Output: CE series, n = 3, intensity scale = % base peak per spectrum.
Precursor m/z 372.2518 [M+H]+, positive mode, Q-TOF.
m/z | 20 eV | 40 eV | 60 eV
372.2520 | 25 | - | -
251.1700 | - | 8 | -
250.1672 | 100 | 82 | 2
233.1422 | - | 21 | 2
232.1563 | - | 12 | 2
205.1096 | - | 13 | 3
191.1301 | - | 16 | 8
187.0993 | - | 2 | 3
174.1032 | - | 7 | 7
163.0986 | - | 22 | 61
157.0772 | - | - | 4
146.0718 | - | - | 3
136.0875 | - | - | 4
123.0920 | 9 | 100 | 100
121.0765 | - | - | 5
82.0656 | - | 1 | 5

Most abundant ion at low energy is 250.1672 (C12H20N5O+); at high energy it is 123.0920 (C7H11N2+).
Fragmentation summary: 250.1672 C12H20N5O+; 232.1563 C12H18N5+; 205.1096 C10H13N4O+; 191.1301 C10H15N4+; 163.0986 C8H11N4+; 123.0920 C7H11N2+. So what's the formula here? C19H29N7O. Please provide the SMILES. CNC(=O)c1nc(C)c(C)c(N2CCC(NC(C)c3cc(C)n(C)n3)C2)n1.
